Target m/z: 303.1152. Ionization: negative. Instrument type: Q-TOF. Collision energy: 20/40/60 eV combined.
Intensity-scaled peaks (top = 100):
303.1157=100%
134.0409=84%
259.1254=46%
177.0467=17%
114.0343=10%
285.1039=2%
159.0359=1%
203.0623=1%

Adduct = [M-H]-
Formula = C16H17FN2O3
Smiles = CC1CCC(C(=O)O)CN1C(=O)c1cc2cc(F)ccc2[nH]1
